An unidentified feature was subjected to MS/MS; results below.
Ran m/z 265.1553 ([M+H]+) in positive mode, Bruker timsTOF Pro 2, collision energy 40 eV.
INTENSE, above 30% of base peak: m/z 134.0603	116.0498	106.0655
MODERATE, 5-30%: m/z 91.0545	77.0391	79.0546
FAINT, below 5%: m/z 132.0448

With [M+H]+ as the ion type, we get M = 265.1553 - 1.0073 = 264.1480.
12 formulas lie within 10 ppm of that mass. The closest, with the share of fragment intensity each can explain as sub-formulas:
C14H20N2O3 +2.4 ppm, 100%
C12H17FN6 -7.0 ppm, 100%
C14H20F4 -7.9 ppm, 5%
C7H17FN8O2 +8.2 ppm, 68%
Product-ion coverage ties C14H20N2O3 with C12H17FN6; formula assigned as C14H20N2O3 (+2.4 ppm, RDBE 6).
Annotated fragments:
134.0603 C8H8NO+, loss of C6H13NO2
116.0498 C8H6N+, loss of C6H15NO3
106.0655 C7H8N+, loss of C7H13NO3
91.0545 C7H7+, loss of C7H14N2O3
77.0391 C6H5+, loss of C8H16N2O3; phenyl
Matched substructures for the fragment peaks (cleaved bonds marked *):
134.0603 *C(=O)c1ccccc1NC
106.0655 *c1ccccc1NC
77.0391 *c1ccccc1*
Answer: C14H20N2O3, CNc1ccccc1C(=O)NCC1(O)CCOC1C
